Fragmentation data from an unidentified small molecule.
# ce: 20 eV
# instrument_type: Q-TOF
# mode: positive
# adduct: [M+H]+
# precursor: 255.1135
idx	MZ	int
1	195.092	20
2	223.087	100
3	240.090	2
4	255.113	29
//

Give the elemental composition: C15H14N2O2. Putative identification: methyl 4-[2-(pyrazin-2-yl)prop-1-en-1-yl]benzoate. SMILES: COC(=O)c1ccc(C=C(C)c2cnccn2)cc1.
